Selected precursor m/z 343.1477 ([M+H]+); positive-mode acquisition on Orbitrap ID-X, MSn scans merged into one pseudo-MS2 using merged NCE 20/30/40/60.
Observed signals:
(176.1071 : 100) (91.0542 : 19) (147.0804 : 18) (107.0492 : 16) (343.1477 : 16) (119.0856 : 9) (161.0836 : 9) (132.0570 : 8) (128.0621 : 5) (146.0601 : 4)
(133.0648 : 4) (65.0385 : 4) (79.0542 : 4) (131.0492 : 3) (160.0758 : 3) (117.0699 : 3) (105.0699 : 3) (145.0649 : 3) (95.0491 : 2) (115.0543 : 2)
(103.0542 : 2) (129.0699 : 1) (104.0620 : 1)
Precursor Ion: C19H23N2O2S+
Fragments: 176.1071 C11H14NO+; 147.0804 C10H11O+; 91.0542 C7H7+
Diagnostic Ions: 107.0492 = hydroxybenzyl; 91.0542 = benzyl/tropylium
Formula: C19H22N2O2S
Groups: amide; phenol; tertiary amine; thioether; benzene ring
Smiles: CSc1cccc(NC(=O)CN2CCc3ccc(O)cc3CC2)c1
